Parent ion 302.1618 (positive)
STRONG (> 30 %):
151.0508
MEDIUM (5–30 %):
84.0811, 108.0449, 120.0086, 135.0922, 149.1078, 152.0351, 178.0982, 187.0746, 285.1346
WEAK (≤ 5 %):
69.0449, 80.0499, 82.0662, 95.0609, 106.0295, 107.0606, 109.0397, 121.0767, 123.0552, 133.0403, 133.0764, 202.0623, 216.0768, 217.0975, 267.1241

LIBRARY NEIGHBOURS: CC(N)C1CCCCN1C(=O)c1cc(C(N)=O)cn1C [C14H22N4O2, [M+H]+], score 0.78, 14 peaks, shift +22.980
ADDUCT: [M+H]+
FORMULA: C15H19N5O2
FRAGMENTS: 285.1346 C15H17N4O2+; 178.0982 C9H12N3O+; 151.0508 C7H7N2O2+; 149.1078 C9H13N2+; 135.0922 C8H11N2+; 120.0086 C6H2NO2+; 108.0449 C6H6NO+; 84.0811 C5H10N+
DIAGNOSTIC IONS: 84.0811 = tetrahydropyridinium (piperidine type)
RDBE: 9
SMILES: Cn1cc(C(N)=O)cc1C(=O)N1CCCCC1c1ncc[nH]1
NAME: 5-[2-(1H-imidazol-2-yl)piperidine-1-carbonyl]-1-methyl-1H-pyrrole-3-carboxamide
INSTRUMENT: Bruker timsTOF Pro 2
COLLISION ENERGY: 40 eV
CCS: 174.3
